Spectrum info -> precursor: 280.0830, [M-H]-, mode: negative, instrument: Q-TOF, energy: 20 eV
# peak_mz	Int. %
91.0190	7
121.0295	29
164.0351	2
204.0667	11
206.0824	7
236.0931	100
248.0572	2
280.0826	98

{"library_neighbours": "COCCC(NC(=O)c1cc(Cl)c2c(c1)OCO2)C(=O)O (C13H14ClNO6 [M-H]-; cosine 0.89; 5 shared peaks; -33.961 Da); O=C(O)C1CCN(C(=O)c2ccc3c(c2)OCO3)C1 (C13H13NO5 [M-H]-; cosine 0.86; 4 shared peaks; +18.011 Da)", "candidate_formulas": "C13H15NO6 (+1.2 ppm), C9H14F3N5S (-6.8 ppm), C11H12FN5O3 (-7.6 ppm), C12H16N3O3P (-9.4 ppm); 22 CHNOPSFCl formulas within 10 ppm", "formula": "C13H15NO6", "neutral_losses": "CO2 (carbon dioxide) to 236.0931", "groups": "carboxylic acid, amide, methoxy, benzene ring", "smiles": "COCCC(NC(=O)c1ccc2c(c1)OCO2)C(=O)O"}
